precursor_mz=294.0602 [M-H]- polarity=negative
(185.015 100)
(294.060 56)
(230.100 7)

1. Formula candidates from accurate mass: C14H14FNO3S (-1.2 ppm), C15H7F2N5 (+1.8 ppm), C9H17N3O4S2 (+4.8 ppm), C6H13ClF3N5O3 (+5.3 ppm), C14H17NO2S2 (-8.8 ppm); 42 CHNOPSFCl formulas within 10 ppm
2. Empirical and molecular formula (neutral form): C14H14FNO3S
3. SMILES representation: Cn1ccc(CS(=O)(=O)Cc2ccc(F)cc2)cc1=O
4. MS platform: Bruker timsTOF Pro 2
5. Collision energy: 20 eV
6. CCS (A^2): 163.8
